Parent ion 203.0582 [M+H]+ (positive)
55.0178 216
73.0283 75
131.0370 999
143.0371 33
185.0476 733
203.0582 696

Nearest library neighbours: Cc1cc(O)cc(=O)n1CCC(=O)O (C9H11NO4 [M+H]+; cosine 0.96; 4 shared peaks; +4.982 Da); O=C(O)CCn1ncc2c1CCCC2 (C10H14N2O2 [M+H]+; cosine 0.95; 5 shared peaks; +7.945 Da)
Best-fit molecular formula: C8H11ClN2O2
MS2 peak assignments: 185.0476 C8H10ClN2O+; 143.0371 C6H8ClN2+; 131.0370 C5H8ClN2+; 73.0283 C3H5O2+; 55.0178 C3H3O+
Hydrogen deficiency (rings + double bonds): 4
Structure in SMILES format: Cc1nn(CCC(=O)O)c(C)c1Cl
Which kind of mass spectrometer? Orbitrap ID-X
Energy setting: NCE 20
